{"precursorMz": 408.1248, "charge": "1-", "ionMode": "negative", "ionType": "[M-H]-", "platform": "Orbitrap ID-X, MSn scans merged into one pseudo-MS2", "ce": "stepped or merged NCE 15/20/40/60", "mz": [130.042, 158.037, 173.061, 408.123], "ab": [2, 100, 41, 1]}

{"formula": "C23H20FNO5", "fragments": "173.061 C11H9O2-, 158.037 C10H6O2-", "rdbe": "14", "class": "Naphthalenes", "smiles": "COc1ccc2cc(OCC3(C(=O)O)CN(C(=O)c4ccc(F)cc4)C3)ccc2c1"}
